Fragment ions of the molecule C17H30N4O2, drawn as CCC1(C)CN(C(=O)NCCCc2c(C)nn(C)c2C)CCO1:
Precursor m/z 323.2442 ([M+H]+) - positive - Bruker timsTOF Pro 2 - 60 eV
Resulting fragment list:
High (above 30% of base peak): m/z 123.0924 [C7H11N2+]
Mid (5-30%): m/z 70.0297 [C3H4NO+]; 70.0662 [C4H8N+]; 82.0663 [C5H8N+]; 109.0767 [C6H9N2+]; 111.0924 [C6H11N2+]; 130.1234 [C7H16NO+]; 137.1082 [C8H13N2+]; 151.1238 [C9H15N2+]; 194.1297 [C10H16N3O+]
Low (below 5%): m/z 69.0708 [C5H9+]; 84.0815 [C5H10N+]; 88.0403 [C3H6NO2+]; 94.0657 [C6H8N+]; 95.0735 [C6H9N+]; 110.0967 [C7H12N+]; 149.1079 [C9H13N2+]
Ion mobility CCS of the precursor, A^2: 180.7
